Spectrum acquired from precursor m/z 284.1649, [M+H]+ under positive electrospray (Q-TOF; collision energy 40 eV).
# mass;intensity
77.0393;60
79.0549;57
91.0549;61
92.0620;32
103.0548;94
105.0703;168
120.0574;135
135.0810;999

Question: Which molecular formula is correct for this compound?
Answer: C18H21NO2
Question: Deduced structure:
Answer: COc1cc(CNC2COc3ccccc3C2)ccc1C
